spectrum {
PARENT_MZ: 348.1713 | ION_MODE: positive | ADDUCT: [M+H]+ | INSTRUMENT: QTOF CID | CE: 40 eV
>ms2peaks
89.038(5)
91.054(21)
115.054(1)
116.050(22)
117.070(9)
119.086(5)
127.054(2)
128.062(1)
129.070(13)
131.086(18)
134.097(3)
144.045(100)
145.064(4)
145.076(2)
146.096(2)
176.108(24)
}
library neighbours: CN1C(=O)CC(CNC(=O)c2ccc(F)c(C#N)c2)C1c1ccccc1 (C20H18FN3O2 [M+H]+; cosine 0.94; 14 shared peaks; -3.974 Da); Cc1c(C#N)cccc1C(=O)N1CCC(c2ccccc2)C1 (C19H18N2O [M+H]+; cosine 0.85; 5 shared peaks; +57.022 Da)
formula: C21H21N3O2
fragments: 176.108 C11H14NO+; 144.045 C9H6NO+; 131.086 C10H11+; 116.050 C8H6N+; 91.054 C7H7+
smiles: Cc1ccc(C(=O)NCC2CC(=O)N(C)C2c2ccccc2)cc1C#N
